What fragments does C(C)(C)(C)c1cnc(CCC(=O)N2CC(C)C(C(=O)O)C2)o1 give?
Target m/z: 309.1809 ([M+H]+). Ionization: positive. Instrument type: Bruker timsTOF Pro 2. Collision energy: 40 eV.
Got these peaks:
TALL, >30%	81.0699 [C6H9+], 100.0393 [C4H6NO2+], 180.1025 [C10H14NO2+]
MEDIUM, 5-30%	79.0542 [C6H7+], 98.0966 [C6H12N+], 112.0761 [C6H10NO+], 134.0968 [C9H12N+], 135.0811 [C9H11O+], 152.1074 [C9H14NO+], 162.0919 [C10H12NO+]
